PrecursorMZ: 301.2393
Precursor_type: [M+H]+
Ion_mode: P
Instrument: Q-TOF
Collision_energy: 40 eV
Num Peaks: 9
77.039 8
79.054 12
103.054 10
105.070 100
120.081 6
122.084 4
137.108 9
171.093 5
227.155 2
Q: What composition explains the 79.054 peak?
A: C6H7+
Q: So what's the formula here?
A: C18H28N4
Q: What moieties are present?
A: secondary amine; tertiary amine; benzene ring; pyrazole
Q: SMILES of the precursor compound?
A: CN(C)Cc1cccc(CNCc2c[nH]nc2C(C)(C)C)c1
Q: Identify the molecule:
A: [(3-tert-butyl-1H-pyrazol-4-yl)methyl]({3-[(dimethylamino)methyl]phenyl}methyl)amine
